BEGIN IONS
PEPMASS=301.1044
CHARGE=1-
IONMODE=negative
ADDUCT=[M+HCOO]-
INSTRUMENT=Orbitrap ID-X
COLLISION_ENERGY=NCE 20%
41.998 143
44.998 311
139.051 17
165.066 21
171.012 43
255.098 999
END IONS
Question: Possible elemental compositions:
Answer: C11H22ClFOS (-0.8 ppm), C11H16N2O5 (+1.1 ppm), C8H17FN2O6 (-3.4 ppm); 11 CHNOPSFCl formulas within 5 ppm
Question: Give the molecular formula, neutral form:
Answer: C11H16N2O5
Question: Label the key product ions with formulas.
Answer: 255.098 C11H15N2O5-; 41.998 CNO-
Question: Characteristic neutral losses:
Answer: CH2O2 (formic acid from the adduct) to 255.098
Question: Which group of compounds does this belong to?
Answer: Pyrimidine 2-deoxyribonucleosides
Question: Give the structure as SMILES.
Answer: CCc1cn(C2CC(O)C(CO)O2)c(=O)[nH]c1=O
Question: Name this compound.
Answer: edoxudine
